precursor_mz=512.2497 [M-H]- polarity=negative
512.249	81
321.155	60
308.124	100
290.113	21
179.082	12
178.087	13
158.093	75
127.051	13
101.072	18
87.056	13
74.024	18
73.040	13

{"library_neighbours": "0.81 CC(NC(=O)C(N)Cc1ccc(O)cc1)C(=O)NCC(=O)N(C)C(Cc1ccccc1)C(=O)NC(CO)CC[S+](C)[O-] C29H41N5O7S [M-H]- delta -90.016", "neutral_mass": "513.2587", "formula": "C26H35N5O6", "precursor_ion": "C26H34N5O6-", "fragments": "321.155 C15H21N4O4-, 290.113 C14H16N3O4-, 158.093 C6H12N3O2-", "rdbe": "12", "groups": "amide, phenol, alcohol, primary amine, benzene ring", "smiles": "CC(NC(=O)C(N)Cc1ccc(O)cc1)C(=O)NCC(=O)N(C)C(Cc1ccccc1)C(=O)NCCO", "name": "DAMGO", "instrument": "Orbitrap ID-X", "collision_energy": "merged NCE 20/30/60"}
